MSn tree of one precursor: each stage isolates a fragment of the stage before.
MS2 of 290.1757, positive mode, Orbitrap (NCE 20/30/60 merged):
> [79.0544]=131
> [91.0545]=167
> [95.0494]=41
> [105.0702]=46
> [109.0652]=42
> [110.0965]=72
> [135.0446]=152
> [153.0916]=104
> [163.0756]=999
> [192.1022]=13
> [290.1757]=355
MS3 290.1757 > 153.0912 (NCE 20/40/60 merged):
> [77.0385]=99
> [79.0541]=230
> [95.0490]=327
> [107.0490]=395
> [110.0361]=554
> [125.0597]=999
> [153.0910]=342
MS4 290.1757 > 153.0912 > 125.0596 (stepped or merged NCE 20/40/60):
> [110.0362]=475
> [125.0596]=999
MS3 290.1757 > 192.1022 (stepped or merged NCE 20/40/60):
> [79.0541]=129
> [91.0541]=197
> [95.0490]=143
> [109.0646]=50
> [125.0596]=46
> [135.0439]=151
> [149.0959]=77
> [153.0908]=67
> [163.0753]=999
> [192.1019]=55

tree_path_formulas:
C17H24NO3+ -(C6H10O)-> C11H14NO2+
Question: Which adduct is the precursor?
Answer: [M+H]+
Question: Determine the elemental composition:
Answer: C17H23NO3
Question: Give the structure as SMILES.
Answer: C1COC12CCN(C(=O)c1ccc(C)c(OCC)c1)CC2
